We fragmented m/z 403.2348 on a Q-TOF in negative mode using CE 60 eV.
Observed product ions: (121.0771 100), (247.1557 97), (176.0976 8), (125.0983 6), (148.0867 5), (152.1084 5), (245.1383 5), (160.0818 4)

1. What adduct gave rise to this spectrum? [M+HCOO]-
2. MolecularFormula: C20H30N4O2
3. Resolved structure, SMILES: CN(C)c1cc(CNC(=O)C2CCCN2C(=O)C2CCCCC2)ccn1
